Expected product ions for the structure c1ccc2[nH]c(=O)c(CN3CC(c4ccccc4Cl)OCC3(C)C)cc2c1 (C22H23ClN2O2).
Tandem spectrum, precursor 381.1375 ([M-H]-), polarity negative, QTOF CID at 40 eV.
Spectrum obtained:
Abundant: [157.0534,185.0721 [C11H9N2O-]]
Less abundant: [213.1028 [C13H13N2O-],381.1375 [C22H22ClN2O2-]]
Low abundance: [144.0463 [C9H6NO-]]
